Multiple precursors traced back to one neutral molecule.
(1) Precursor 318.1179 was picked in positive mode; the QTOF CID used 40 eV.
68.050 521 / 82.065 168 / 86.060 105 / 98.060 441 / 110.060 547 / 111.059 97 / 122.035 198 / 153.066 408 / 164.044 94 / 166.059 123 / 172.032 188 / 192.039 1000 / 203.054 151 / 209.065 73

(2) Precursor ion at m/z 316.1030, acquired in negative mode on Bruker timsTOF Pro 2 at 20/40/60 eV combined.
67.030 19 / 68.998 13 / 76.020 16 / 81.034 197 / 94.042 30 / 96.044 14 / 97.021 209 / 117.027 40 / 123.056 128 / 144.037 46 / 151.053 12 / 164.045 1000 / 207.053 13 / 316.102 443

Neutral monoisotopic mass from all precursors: 317.1106 from 318.1179 as [M+H]+; 317.1103 from 316.1030 as [M-H]-.
FORMULA: C12H14F3N5O2
FRAGMENTS: from the [M-H]- precursor, 164.045 C5H5F3N3-, 144.037 C5H4F2N3-, 123.056 C6H7N2O-, 81.034 C5H5O-
SMILES: Cc1noc(C)c1CNC(=O)Nc1cnn(CC(F)(F)F)c1
